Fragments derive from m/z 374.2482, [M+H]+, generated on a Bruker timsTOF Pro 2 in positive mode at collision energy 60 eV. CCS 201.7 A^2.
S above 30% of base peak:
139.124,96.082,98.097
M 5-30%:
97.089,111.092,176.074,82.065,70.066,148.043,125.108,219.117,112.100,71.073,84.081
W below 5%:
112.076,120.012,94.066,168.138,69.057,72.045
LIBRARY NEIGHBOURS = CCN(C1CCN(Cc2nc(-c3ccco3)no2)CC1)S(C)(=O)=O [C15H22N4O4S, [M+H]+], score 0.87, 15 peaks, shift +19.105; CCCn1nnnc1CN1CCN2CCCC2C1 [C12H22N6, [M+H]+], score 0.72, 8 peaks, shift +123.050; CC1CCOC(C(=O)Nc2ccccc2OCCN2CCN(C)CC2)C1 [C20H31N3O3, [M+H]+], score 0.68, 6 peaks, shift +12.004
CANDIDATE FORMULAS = C18H35N3O3S (+2.7 ppm), C20H33F2NO3 (-5.2 ppm), C15H31N7O4 (-7.6 ppm); 25 CHNOPSFCl formulas within 10 ppm
FORMULA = C18H35N3O3S
SMILES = CCN(C1CCN(CCC(=O)NCC2CCCCC2)CC1)S(C)(=O)=O
